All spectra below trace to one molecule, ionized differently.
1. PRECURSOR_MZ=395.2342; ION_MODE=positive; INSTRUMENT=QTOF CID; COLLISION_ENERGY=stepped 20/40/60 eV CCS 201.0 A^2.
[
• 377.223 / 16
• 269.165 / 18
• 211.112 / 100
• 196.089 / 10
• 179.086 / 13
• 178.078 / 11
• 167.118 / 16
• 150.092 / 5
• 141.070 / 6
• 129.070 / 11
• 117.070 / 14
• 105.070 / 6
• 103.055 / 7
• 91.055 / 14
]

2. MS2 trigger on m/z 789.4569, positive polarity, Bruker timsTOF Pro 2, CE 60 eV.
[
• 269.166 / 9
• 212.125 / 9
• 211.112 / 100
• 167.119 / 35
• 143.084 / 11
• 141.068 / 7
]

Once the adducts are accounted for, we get 394.2269 from 395.2342 as [M+H]+, 394.2248 from 789.4569 as [2M+H]+.
{"formula": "C24H30N2O3", "fragments": "from the [2M+H]+ precursor, 269.166 C17H21N2O+; 211.112 C15H15O+; 167.119 C9H15N2O+", "smiles": "COc1ccc(C(Cc2ccccc2)NC(=O)N2CCC(O)(C3CC3)CC2)cc1", "name": "4-cyclopropyl-4-hydroxy-N-[1-(4-methoxyphenyl)-2-phenylethyl]piperidine-1-carboxamide"}
